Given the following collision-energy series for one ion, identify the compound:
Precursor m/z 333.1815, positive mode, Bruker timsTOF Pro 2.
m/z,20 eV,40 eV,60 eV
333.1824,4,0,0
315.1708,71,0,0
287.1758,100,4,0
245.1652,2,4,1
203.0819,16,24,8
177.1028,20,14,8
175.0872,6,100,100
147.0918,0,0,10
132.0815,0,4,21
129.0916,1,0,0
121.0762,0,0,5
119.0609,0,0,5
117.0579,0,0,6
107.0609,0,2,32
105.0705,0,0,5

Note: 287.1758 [C17H23N2O2+] is the top peak at low CE, replaced by 175.0872 [C10H11N2O+] once the energy is high.
What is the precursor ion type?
[M+H]+
Annotated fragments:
315.1708 C18H23N2O3+, 287.1758 C17H23N2O2+, 203.0819 C11H11N2O2+, 177.1028 C10H13N2O+, 175.0872 C10H11N2O+, 132.0815 C9H10N+, 107.0609 C6H7N2+
Proposed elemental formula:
C18H24N2O4
What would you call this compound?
2,2-diethyl-3-{[4-(2-oxopyrrolidin-1-yl)phenyl]carbamoyl}propanoic acid
In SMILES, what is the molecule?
CCC(CC)(CC(=O)Nc1ccc(N2CCCC2=O)cc1)C(=O)O
